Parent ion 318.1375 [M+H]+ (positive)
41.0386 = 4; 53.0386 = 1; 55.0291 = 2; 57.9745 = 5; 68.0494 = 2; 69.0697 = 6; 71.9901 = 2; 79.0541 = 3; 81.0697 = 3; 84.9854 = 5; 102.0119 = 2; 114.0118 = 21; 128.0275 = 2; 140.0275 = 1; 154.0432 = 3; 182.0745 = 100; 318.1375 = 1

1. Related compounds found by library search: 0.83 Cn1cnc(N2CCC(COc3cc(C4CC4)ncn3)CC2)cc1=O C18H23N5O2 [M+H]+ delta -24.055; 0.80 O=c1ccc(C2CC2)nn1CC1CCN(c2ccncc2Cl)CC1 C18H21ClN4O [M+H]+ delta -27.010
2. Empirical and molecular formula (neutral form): C15H19N5OS
3. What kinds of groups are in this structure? piperidine
4. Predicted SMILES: C1CC1c1ccc(OCC2CCN(c3nncs3)CC2)nn1
5. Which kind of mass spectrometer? Orbitrap ID-X, MSn scans merged into one pseudo-MS2
6. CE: merged NCE 15/20/40/60
